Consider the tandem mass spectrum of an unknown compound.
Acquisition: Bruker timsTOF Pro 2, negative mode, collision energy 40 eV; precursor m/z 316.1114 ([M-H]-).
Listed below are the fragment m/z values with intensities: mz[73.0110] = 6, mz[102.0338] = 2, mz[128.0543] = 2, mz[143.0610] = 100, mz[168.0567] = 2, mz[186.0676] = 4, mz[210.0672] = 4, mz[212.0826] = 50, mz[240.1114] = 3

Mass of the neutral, [M-H]- basis: 316.1114 + 1.0073 = 317.1187 Da
Of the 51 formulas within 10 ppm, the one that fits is C16H19N3O2S (-3.5 ppm, RDBE 9).
Consistent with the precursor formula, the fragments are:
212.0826 C12H10N3O-, loss of C4H8OS
210.0672 C12H8N3O-, loss of C4H10OS
186.0676 C10H8N3O-, loss of C6H10OS
143.0610 C9H7N2-, loss of C7H11NO2S
73.0110 C3H5S-, loss of C13H13N3O2
Structural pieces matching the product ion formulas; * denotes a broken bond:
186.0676 *N(*)C(=O)c1cc(-c2ccccc2)[nH]n1
143.0610 *c1cc(-c2ccccc2)[nH]n1
Confirmed: CC1CN(C(=O)c2cc(-c3ccccc3)[nH]n2)CCS(=O)C1 (C16H19N3O2S).
